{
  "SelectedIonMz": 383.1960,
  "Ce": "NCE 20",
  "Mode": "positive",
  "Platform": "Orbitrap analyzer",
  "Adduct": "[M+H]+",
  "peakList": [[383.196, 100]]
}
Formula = C22H26N2O4
Smiles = c1c(NC(=O)Cc2ccc(OCC)cc2)ccc(N2CCCCC2=O)c1OC
